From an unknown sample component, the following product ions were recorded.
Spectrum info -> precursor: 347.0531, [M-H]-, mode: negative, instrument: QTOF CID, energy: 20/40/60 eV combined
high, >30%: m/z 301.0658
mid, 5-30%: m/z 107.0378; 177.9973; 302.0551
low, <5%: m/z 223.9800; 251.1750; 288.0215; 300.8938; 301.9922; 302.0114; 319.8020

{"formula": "C16H16N2O3S2", "smiles": "COc1ccc(NC(=O)C2CSCN2C(=O)c2ccsc2)cc1", "name": "N-(4-methoxyphenyl)-3-(thiophene-3-carbonyl)-1,3-thiazolidine-4-carboxamide"}
